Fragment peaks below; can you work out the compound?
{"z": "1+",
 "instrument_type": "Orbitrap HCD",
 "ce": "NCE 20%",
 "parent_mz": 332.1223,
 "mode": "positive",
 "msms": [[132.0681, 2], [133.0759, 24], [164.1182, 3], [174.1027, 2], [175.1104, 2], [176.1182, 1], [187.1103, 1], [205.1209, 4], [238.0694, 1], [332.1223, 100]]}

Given [M+H]+, one obtains M = 332.1223 - 1.0073 = 331.1150 Da.
My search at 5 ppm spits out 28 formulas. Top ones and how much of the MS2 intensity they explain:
C17H18FN3OS -1.3 ppm, 100%
C14H16F3N3O3 +2.0 ppm, 100%
C10H18N7O4P -2.3 ppm, 100%
C11H18ClN7O3 -2.8 ppm, 100%
C14H19F2N3O2S -4.8 ppm, 100%
Candidates C17H18FN3OS and C14H16F3N3O3 share identical fragment coverage; final call C17H18FN3OS (-1.3 ppm, RDBE 10).
Breaking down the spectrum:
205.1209 C11H15N3O+, loss of C6H4FS
133.0759 C8H9N2+, loss of C9H10FNOS
Candidate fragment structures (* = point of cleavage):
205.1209 *CC(=O)N(C)C1CN(c2ccccn2)C1
133.0759 *C1CN(c2ccccn2)C1
ID: CN(C(=O)CSc1ccc(F)cc1)C1CN(c2ccccn2)C1  FORMULA: C17H18FN3OS
